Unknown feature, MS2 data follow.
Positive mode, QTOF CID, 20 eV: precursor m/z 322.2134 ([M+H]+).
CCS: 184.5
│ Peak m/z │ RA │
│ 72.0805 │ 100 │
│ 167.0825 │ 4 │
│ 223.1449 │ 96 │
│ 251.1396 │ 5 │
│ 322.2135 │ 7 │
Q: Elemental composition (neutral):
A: C17H27N3O3
Q: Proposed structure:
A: o1nc(C(C)CC)cc1C(=O)NC(C(=O)N1CCCC1)C(C)C
Q: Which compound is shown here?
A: 3-(butan-2-yl)-N-[(2S)-3-methyl-1-oxo-1-(pyrrolidin-1-yl)butan-2-yl]-1,2-oxazole-5-carboxamide
